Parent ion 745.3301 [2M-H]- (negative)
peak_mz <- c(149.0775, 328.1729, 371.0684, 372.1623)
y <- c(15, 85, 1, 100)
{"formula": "C21H24FNO4", "fragments": "149.0775 C10H10F-", "rdbe": "10", "smiles": "COc1cc(OC)cc(C(C(=O)O)N2CCc3ccc(F)cc3C(C)C2)c1", "name": "2-(3,5-dimethoxyphenyl)-2-(8-fluoro-1-methyl-2,3,4,5-tetrahydro-1H-3-benzazepin-3-yl)acetic acid", "instrument": "Bruker timsTOF Pro 2", "collision_energy": "20 eV", "ccs": "273.5"}
